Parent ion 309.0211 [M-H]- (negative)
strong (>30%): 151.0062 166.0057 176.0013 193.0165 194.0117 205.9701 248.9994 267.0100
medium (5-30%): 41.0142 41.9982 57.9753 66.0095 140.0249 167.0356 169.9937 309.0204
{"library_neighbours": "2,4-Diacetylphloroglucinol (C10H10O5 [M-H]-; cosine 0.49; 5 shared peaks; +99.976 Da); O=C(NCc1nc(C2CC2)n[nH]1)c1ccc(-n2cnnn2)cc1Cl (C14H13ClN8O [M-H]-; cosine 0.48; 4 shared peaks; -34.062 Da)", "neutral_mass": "310.0291", "candidate_formulas": "C10H4F6N4O (-1.8 ppm), C12H11ClN4O2S (-2.4 ppm), C13H6N6O2S (+3.5 ppm); 45 CHNOPSFCl formulas within 5 ppm", "formula": "C12H11ClN4O2S", "precursor_ion": "C12H10ClN4O2S-", "fragments": "267.0100 C10H8ClN4OS-; 248.9994 C10H6ClN4S-; 176.0013 C8H3ClN3-; 166.0057 C8H5ClNO-; 41.9982 CNO-", "diagnostic_ions": "41.9982 = cyanate", "rdbe": "9", "smiles": "CSc1nc(=O)c(-c2cc(Cl)ccc2NC(C)=O)n[nH]1", "instrument": "Orbitrap ID-X, MSn scans merged into one pseudo-MS2", "collision_energy": "merged NCE 20/40/45/60"}
